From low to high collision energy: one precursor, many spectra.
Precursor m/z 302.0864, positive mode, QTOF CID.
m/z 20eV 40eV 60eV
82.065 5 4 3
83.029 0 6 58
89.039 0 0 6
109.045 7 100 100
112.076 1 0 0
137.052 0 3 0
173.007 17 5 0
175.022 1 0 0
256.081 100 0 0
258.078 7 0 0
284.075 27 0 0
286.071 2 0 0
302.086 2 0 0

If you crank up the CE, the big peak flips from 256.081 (C12H15FNO2S+) to 109.045 (C7H6F+).
Adduct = [M+H]+
Formula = C13H16FNO4S
Smiles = Cc1cc(F)cc(S(=O)(=O)N2CC(C)C(C(=O)O)C2)c1
